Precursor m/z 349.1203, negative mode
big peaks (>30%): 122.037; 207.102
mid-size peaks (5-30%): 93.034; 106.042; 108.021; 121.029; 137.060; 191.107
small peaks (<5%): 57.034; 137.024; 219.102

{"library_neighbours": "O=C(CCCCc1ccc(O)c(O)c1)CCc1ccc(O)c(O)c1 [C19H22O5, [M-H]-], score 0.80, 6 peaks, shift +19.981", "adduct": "[M+Cl]-", "formula": "C19H22O4", "class": "Diarylheptanoids / Linear diarylheptanoids", "smiles": "O=C(CCCCc1ccc(O)cc1)CCc1ccc(O)c(O)c1", "instrument": "Orbitrap ID-X", "collision_energy": "60% (normalized)"}
